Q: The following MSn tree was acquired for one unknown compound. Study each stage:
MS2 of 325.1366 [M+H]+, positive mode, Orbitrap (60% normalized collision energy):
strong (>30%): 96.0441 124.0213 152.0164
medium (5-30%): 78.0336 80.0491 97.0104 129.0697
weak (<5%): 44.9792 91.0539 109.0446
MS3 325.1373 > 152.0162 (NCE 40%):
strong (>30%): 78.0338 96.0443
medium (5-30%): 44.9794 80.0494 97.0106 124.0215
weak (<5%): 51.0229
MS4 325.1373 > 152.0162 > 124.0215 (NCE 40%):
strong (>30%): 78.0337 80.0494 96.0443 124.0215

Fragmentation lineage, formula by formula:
C19H21N2OS+ -(C12H15N)-> C7H6NOS+ -(CO)-> C6H6NS+
Molecular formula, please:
C19H20N2OS
Enter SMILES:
CSc1ncccc1C(=O)N1CC2(CC(c3ccccc3)C2)C1
